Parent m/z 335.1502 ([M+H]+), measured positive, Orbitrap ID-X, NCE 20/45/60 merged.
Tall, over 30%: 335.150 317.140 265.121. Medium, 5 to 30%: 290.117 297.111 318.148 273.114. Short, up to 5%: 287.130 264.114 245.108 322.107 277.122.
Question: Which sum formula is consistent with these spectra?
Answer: C19H18N4O2
Question: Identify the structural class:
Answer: Indanes
Question: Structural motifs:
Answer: alcohol; benzene ring; pyridine; pyrazole
Question: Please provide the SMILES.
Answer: c12ccc(-c3cn(CCO)nc3-c3ccncc3)cc1CCC2=NO
